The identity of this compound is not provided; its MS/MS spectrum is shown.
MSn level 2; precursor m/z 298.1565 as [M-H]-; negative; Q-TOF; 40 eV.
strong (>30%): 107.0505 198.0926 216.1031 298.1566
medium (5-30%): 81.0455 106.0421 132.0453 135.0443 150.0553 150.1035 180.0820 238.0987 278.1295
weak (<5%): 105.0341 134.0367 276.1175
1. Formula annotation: C17H21N3O2
2. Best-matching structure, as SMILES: Cc1ccc(O)c(C(=O)N2CCCCC2c2ccnn2C)c1
3. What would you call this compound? 4-methyl-2-[2-(1-methyl-1H-pyrazol-5-yl)piperidine-1-carbonyl]phenol
